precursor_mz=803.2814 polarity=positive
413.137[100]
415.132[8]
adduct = [2M+Na]+
formula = C19H23ClN4O3
instrument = Bruker timsTOF Pro 2
collision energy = 20 eV
ccs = 265.7
